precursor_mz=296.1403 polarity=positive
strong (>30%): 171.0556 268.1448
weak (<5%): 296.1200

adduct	[M+H-NH3]+
candidate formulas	C17H20N4O2 (+3.0 ppm), C12H21ClN8 (+5.8 ppm), C10H17FN10O (+8.0 ppm), C12H18F2N8 (-8.6 ppm), C22H20N2 (-9.9 ppm); 31 CHNOPSFCl formulas within 10 ppm
formula	C17H20N4O2
rdbe	10
smiles	NC(=O)C1(NC(=O)c2ccn(-c3ccccc3)n2)CCCCC1
instrument	Bruker timsTOF Pro 2
collision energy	20 eV
ccs	175.9
